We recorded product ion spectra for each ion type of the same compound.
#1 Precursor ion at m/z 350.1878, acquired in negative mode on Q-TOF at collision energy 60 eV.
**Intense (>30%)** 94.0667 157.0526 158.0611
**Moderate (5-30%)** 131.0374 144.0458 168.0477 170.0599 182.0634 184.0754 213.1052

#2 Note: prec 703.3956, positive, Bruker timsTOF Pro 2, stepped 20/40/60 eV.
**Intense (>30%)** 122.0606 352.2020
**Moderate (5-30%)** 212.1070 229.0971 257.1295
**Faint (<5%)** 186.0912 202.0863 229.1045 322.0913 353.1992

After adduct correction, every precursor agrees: 351.1951 from 350.1878 as [M-H]-, 351.1942 from 703.3956 as [2M+H]+.
Q: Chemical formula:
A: C21H25N3O2
Q: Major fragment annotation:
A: from the [M-H]- precursor, 170.0599 C11H8NO-; 158.0611 C10H8NO-; 157.0526 C10H7NO-; 144.0458 C9H6NO-; 94.0667 C6H8N-
Q: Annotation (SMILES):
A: COc1ccc2[nH]cc(C3CCN(C(=O)c4c(C)ccn4C)CC3)c2c1
